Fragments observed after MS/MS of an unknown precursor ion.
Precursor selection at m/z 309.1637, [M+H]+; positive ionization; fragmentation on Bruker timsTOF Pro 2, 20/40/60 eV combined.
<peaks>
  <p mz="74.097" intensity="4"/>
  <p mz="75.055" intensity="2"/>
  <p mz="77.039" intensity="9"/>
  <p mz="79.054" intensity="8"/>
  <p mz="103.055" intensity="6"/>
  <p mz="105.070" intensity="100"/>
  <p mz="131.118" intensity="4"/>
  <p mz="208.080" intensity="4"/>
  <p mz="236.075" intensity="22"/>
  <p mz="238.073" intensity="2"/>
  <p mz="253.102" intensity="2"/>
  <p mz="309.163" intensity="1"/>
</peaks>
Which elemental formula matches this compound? C16H24N2O2S. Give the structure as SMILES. Cc1cccc(CSCC(=O)NCC(=O)NC(C)(C)C)c1.
